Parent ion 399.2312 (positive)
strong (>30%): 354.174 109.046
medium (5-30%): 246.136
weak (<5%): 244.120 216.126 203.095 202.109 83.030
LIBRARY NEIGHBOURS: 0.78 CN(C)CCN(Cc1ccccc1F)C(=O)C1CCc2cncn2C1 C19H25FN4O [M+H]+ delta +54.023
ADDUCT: [M+H]+
FORMULA: C21H27FN6O
PRECURSOR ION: C21H28FN6O+
FRAGMENTS: 354.174 C19H21FN5O+, 246.136 C12H16N5O+, 244.120 C12H14N5O+, 109.046 C7H6F+
DIAGNOSTIC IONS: 109.046 = fluorobenzyl
GROUPS: amide; tertiary amine; benzene ring; pyrazole; aryl fluoride
SMILES: Cc1nn(C)c(C)c1-c1cc(C(=O)N(CCN(C)C)Cc2ccc(F)cc2)[nH]n1
INSTRUMENT: Bruker timsTOF Pro 2
COLLISION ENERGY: 40 eV
CCS: 206.4
